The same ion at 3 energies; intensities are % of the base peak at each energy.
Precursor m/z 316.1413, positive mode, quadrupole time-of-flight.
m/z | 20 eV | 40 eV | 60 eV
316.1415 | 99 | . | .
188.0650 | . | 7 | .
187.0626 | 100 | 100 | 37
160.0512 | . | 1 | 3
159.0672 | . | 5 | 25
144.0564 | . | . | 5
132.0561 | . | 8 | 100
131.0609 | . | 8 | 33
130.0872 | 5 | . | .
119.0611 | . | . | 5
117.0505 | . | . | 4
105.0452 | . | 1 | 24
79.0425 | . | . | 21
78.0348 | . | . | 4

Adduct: [M+H]+
Fragments: 187.0626 C9H7N4O+; 159.0672 C8H7N4+; 105.0452 C6H5N2+; 79.0425 C5H5N+
Formula: C15H17N5O3
Smiles: O=C(O)C1CCCN(C(=O)Nc2cnn(-c3ccncc3)c2)C1
